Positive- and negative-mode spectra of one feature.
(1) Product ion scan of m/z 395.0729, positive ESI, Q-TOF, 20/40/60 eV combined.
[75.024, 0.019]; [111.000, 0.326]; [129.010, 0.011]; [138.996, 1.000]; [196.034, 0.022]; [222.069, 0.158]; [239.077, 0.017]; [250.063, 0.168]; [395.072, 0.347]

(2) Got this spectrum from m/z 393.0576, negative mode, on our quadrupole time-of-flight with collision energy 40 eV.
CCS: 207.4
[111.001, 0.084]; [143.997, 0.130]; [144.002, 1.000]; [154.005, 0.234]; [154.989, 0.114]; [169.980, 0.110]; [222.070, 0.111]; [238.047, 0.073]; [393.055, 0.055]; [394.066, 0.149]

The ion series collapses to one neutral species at 394.0656 from 395.0729 as [M+H]+; 394.0649 from 393.0576 as [M-H]-.
1. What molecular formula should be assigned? C19H17Cl2FN2O2
2. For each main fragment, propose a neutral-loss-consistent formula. from the [M+H]+ precursor, 250.063 C13H13ClNO2+
3. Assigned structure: c1(C(=O)N2CCC(C(=O)Nc3ccc(F)c(Cl)c3)CC2)ccc(Cl)cc1
